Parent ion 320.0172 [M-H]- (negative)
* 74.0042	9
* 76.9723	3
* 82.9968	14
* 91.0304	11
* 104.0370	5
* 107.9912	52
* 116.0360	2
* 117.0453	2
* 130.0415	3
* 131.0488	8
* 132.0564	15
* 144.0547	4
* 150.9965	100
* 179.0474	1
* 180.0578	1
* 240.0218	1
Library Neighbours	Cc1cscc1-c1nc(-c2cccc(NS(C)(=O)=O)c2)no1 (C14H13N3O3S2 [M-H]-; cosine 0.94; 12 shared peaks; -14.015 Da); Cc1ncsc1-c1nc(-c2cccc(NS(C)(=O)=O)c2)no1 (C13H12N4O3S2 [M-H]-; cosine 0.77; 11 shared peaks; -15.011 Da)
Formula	C13H11N3O3S2
Groups	aniline nitrogen, sulfonamide, benzene ring, thiophene
Smiles	CS(=O)(=O)Nc1cccc(-c2noc(-c3ccsc3)n2)c1
Instrument	Bruker timsTOF Pro 2
Collision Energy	60 eV
Ccs	178.3
